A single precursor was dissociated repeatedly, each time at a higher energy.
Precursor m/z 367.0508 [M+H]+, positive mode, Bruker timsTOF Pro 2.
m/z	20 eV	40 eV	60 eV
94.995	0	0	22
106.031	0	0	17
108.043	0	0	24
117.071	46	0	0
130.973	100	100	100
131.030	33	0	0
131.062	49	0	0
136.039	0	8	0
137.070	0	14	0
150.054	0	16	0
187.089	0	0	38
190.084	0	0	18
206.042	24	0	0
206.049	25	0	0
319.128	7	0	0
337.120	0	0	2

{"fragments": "150.054 C8H8NO2+, 130.973 C5H4ClS+, 108.043 C6H6NO+, 94.995 C5H3S+", "formula": "C16H15ClN2O4S", "smiles": "O=C(COc1cccc2c1NC(=O)CO2)N(C)Cc1ccc(Cl)s1", "name": "N-[(5-chlorothiophen-2-yl)methyl]-N-methyl-2-[(3-oxo-3,4-dihydro-2H-1,4-benzoxazin-5-yl)oxy]acetamide"}
